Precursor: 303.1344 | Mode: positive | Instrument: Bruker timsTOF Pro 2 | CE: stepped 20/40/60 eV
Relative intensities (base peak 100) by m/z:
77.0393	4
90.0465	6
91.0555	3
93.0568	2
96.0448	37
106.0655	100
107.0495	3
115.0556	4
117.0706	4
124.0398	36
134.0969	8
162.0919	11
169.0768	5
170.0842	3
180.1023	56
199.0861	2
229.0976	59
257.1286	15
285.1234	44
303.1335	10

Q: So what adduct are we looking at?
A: [M+H]+
Q: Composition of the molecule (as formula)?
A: C16H18N2O4
Q: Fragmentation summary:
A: 285.1234 C16H17N2O3+; 257.1286 C15H17N2O2+; 229.0976 C13H13N2O2+; 180.1023 C10H14NO2+; 162.0919 C10H12NO+; 124.0398 C6H6NO2+; 106.0655 C7H8N+; 96.0448 C5H6NO+
Q: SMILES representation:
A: Cc1cc(CC(=O)Nc2ccc(CC(C)C(=O)O)cc2)no1
